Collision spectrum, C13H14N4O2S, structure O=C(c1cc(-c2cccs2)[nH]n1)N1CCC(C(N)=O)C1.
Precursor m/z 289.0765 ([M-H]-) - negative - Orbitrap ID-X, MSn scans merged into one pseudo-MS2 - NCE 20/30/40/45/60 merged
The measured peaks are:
	41.9982   0.15 <CNO->
	49.0082   0.03 <C4H->
	56.9803   0.08
	65.0142   0.08 <C3HN2->
	68.9804   0.03
	75.0240   0.05
	81.9757   0.02
	94.9961   0.11
	107.9912   0.05
	115.0302   0.02
	120.0039   0.05
	121.0117   0.05
	149.0177   1.00 <C7H5N2S->
	192.0235   0.12 <C8H6N3OS->
	246.0706   0.02 <C12H12N3OS->
	289.0759   0.63 <C13H13N4O2S->
